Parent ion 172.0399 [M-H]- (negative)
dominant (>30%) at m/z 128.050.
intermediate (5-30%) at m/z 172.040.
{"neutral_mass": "173.0477", "formula": "C10H7NO2", "smiles": "O=C(O)c1cccc2ccncc12", "name": "Isoquinoline-8-carboxylic acid", "instrument": "Orbitrap ID-X", "collision_energy": "NCE 20"}
